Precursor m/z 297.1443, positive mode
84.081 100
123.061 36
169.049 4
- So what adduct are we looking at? [M+H]+
- Formulas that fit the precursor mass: C15H21FN2OS (+3.9 ppm), C15H16N6O (-5.2 ppm), C17H22ClFO (+9.1 ppm); 31 CHNOPSFCl formulas within 10 ppm
- Which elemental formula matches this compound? C15H21FN2OS
- Structure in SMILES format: CSCc1cc(F)ccc1CNC(=O)C1CCCCN1
- Instrument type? Bruker timsTOF Pro 2
- Energy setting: 40 eV
